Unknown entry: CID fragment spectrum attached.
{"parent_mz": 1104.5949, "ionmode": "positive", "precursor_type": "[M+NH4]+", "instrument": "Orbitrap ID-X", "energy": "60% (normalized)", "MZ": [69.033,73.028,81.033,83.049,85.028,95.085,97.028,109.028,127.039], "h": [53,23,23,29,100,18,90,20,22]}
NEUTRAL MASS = 1086.5611
PRECURSOR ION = C54H90NO22+
FRAGMENTS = 127.039 C6H7O3+, 109.028 C6H5O2+, 97.028 C5H5O2+, 85.028 C4H5O2+, 83.049 C5H7O+, 81.033 C5H5O+, 73.028 C3H5O2+, 69.033 C4H5O+
FORMULA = C54H86O22
RDBE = 12
CLASS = Terpene glycosides
GROUPS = carboxylic acid, ester, alcohol, glycoside
SMILES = CC1(C)CCC2(C(=O)O)CCC3(C)C(=CCC4C5(C)CCC(OC6OC(CO)C(O)C(O)C6OC6OCC(O)C(O)C6OC6OC(C)C(OC7OCC(O)C(OC(C)=O)C7O)C(O)C6O)C(C)(CO)C5CCC43C)C2C1
